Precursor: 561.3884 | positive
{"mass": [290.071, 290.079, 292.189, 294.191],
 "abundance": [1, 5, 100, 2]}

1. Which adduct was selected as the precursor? [2M+Na]+
2. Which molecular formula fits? C15H27NO3
3. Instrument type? Bruker timsTOF Pro 2
4. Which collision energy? 40 eV
5. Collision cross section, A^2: 226.6
